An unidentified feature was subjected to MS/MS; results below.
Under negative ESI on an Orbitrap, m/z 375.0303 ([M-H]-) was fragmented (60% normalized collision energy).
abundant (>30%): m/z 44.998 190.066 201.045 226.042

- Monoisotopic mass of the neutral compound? 376.0381
- Parent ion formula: C18H13Cl2N2O3-
- Which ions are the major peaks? 44.998 CHO2-
- formula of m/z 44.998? CHO2-
- Interpret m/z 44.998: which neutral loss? C17H12Cl2N2O
- Elemental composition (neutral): C18H14Cl2N2O3
- Degree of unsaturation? 12
- What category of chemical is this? Benzoic acids and derivatives
- Which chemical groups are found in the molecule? carboxylic acid; aniline nitrogen; benzene ring; aryl chloride
- Elucidated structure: Cc1noc(C)c1-c1cc(Cl)c(Nc2ccccc2C(=O)O)c(Cl)c1
- Name: FB23
